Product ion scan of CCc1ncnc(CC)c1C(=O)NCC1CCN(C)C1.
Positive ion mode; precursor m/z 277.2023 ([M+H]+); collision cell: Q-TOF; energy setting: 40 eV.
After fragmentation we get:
big peaks (over 30%) at m/z 163.087, 135.092.
mid-size peaks (5 to 30%) at m/z 120.069, 108.081, 98.097, 96.081, 81.034, 80.050.
small peaks (up to 5%) at m/z 136.076, 93.058, 91.055, 81.071.
